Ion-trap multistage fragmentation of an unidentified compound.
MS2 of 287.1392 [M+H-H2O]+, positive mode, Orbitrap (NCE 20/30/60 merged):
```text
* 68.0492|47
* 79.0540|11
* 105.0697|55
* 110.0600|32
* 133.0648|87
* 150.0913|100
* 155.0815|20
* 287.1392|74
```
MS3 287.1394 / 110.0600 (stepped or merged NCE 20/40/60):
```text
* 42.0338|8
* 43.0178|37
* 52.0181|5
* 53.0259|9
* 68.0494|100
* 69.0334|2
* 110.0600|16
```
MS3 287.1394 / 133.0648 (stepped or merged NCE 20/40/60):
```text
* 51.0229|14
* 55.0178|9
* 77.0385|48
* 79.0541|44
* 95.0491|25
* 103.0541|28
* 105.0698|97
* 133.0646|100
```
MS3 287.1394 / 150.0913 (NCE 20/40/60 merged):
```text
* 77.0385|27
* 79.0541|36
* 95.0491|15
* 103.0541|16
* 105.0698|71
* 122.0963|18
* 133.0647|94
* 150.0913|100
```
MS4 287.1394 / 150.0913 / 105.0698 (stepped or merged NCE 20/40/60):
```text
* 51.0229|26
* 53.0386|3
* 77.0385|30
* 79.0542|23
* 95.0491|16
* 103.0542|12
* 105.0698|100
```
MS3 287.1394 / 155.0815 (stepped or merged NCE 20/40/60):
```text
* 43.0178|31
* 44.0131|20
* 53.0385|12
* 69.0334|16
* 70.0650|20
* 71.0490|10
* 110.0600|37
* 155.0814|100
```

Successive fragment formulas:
C16H19N2O3+, minus C10H11NO2 gives C6H8NO+
C16H19N2O3+, minus C7H10N2O2 gives C9H9O+
C16H19N2O3+, minus C7H7NO2 gives C9H12NO+, minus CH3NO gives C8H9+
C16H19N2O3+, minus C9H8O gives C7H11N2O2+
formula	C16H20N2O4
smiles	c1cc2c(o1)CCCC2(O)CNC(=O)Cc1c(C)noc1C
name	2-(3,5-dimethyl-1,2-oxazol-4-yl)-N-[(4-hydroxy-4,5,6,7-tetrahydro-1-benzofuran-4-yl)methyl]acetamide
